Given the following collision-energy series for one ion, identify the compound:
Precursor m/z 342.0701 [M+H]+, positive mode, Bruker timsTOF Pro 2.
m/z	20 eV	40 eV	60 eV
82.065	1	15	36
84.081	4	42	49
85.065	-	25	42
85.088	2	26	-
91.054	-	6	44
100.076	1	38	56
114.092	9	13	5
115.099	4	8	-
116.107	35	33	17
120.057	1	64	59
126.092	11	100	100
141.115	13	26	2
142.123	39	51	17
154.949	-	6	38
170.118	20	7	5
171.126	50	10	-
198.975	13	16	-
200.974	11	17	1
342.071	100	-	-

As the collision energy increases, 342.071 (C15H21BrNO3+) gives way to 126.092 (C7H12NO+) as the dominant ion.
- Main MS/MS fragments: 198.975 C8H8BrO+; 171.126 C9H17NO2+; 170.118 C9H16NO2+; 154.949 C6H4Br+; 142.123 C8H16NO+; 141.115 C8H15NO+; 126.092 C7H12NO+; 120.057 C8H8O+
- Molecular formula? C15H20BrNO3
- Can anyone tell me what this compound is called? 2-(3-bromophenoxy)-1-[3-(methoxymethyl)pyrrolidin-1-yl]propan-1-one
- Resolved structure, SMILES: COCC1CCN(C(=O)C(C)Oc2cccc(Br)c2)C1
